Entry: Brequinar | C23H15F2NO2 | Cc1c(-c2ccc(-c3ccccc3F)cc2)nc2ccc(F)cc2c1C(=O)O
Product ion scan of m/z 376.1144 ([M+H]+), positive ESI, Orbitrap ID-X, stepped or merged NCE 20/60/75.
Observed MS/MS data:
m/z|rel. int.
376.1146|100
332.1252|15
329.1021|11
176.0509|13
160.0558|59
158.0402|68
148.0557|31
140.0496|24
134.0401|45
133.0448|62
128.0495|9
121.0448|25
